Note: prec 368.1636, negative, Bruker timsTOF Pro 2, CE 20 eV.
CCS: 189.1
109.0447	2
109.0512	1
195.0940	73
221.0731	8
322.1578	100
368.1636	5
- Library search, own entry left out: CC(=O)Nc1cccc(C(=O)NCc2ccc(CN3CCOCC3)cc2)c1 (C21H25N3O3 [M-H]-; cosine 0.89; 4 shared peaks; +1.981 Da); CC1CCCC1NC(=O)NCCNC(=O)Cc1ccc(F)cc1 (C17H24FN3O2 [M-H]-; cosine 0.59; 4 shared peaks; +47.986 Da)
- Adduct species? [M+HCOO]-
- Candidate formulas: C16H22FN3O3 (+2.7 ppm), C12H21N9S (+4.1 ppm), C16H25N3O2S (-4.2 ppm), C14H22ClN7 (+8.9 ppm); 30 CHNOPSFCl formulas within 10 ppm
- what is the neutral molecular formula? C16H22FN3O3
- Which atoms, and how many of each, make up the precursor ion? C17H23FN3O5-
- 2D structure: N(CCNC(=O)NCC1CCCO1)C(=O)Cc1ccc(F)cc1
